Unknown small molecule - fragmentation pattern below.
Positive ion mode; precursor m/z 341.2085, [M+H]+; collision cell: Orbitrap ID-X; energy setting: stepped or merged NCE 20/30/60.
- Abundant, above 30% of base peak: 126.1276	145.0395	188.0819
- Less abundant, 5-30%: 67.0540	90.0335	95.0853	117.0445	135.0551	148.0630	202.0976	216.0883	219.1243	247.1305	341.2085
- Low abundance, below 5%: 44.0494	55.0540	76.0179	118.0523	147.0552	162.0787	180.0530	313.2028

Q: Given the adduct [M+H]+, what is the neutral mass? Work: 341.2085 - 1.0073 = 340.2012 Da.
The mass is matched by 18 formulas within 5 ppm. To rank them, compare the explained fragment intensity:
C18H24N6O +0.2 ppm, 99%
C10H26ClFN10 -0.7 ppm, 71%
C15H25FN6O2 -3.2 ppm, 51%
Consensus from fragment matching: C18H24N6O (+0.2 ppm error, RDBE 10).
Formulas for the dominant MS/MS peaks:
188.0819 C10H10N3O+, loss of C8H15N3
148.0630 C8H8N2O+, loss of C10H17N4
145.0395 C8H5N2O+, loss of C10H20N4
135.0551 C7H7N2O+, loss of C11H18N4
126.1276 C8H16N+, loss of C10H9N5O
117.0445 C7H5N2+, loss of C11H20N4O
95.0853 C7H11+, loss of C11H14N6O
Interpreted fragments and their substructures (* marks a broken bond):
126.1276 *N(C)CC1(*)CCCCC1
95.0853 *CC1(*)CCCCC1
Correct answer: CN1CCN(C(=O)c2cncc(-n3ccnn3)c2)C2(CCCCC2)C1 with formula C18H24N6O
